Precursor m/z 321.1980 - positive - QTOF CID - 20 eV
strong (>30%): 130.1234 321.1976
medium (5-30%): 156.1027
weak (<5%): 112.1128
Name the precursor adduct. [M+H]+
Monoisotopic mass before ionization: 320.1900
Formulas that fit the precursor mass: C19H29O2P (+0.6 ppm), C18H25FN2O2 (+2.2 ppm), C16H33O2PS (-9.9 ppm); 20 CHNOPSFCl formulas within 10 ppm
Candidate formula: C18H25FN2O2
Structural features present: alcohol, urea, benzene ring, piperidine, aryl fluoride
SMILES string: CC1(CO)CCN(C(=O)NC2CC(c3ccc(F)cc3)C2)CC1
